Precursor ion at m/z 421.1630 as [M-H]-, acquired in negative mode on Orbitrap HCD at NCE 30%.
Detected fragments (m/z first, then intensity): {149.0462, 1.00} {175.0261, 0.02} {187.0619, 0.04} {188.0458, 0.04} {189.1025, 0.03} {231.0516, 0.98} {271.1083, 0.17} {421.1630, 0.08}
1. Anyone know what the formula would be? C21H22N6O4
2. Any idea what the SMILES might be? O=C(CCC(=O)N1CCN(c2ccc(C)cc2)C(=O)C1)Nc1ccc2[nH]c(=O)[nH]c2n1
